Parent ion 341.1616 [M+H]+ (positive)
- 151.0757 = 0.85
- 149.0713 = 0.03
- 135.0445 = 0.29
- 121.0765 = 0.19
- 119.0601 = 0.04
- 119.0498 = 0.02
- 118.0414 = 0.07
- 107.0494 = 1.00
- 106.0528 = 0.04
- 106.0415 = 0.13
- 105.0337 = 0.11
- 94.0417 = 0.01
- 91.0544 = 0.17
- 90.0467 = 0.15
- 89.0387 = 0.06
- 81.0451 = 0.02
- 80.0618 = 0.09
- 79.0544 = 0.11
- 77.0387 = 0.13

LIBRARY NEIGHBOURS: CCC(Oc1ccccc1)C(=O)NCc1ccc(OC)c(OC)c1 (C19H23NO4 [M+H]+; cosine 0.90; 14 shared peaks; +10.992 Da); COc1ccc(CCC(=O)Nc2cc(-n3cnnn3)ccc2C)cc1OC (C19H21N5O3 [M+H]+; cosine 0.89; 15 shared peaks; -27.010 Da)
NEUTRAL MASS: 340.1535
CANDIDATE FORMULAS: C11H26ClN6O2P (0.0 ppm), C18H20N4O3 (+2.3 ppm), C17H25ClN2O3 (-3.1 ppm), C15H21F5N2O (-9.1 ppm); 48 CHNOPSFCl formulas within 10 ppm
FORMULA: C18H20N4O3
DIAGNOSTIC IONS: 107.0494 = hydroxybenzyl; 91.0544 = benzyl/tropylium; 77.0387 = phenyl
NAME: 3-[(3,4-dimethoxyphenyl)methyl]-5-{5H,6H,7H,8H-imidazo[1,2-a]pyridin-7-yl}-1,2,4-oxadiazole
SMILES: COc1ccc(Cc2noc(C3CCn4ccnc4C3)n2)cc1OC
INSTRUMENT: Bruker timsTOF Pro 2
COLLISION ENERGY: 60 eV
CCS: 171.8
